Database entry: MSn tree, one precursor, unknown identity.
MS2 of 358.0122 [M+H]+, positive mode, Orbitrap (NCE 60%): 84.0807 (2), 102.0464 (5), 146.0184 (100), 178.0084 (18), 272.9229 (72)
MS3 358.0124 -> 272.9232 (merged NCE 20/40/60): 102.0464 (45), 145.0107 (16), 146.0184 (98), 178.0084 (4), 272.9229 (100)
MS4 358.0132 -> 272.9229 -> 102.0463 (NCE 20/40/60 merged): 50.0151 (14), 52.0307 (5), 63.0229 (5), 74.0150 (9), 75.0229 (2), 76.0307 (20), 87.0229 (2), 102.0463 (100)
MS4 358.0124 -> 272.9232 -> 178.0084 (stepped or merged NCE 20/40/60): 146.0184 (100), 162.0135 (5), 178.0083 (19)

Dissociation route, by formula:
C14H17INS+ -(C5H11N)-> C9H6IS+
Formula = C14H16INS
Smiles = Ic1ccc2scc(CN3CCCCC3)c2c1
